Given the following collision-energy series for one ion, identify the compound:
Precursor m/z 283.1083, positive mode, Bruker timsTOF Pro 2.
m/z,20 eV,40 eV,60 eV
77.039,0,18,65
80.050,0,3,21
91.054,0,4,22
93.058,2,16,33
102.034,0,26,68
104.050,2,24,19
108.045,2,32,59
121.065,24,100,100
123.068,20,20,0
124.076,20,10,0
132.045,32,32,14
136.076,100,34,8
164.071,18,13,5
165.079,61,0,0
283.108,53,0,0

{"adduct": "[M+H]+", "fragments": "165.079 C9H11NO2+; 164.071 C9H10NO2+; 136.076 C8H10NO+; 132.045 C8H6NO+; 124.076 C7H10NO+; 123.068 C7H9NO+; 108.045 C6H6NO+; 104.050 C7H6N+", "formula": "C16H14N2O3", "smiles": "COc1ccc(NC(=O)COc2ccccc2C#N)cc1", "name": "2-(2-cyanophenoxy)-N-(4-methoxyphenyl)acetamide"}
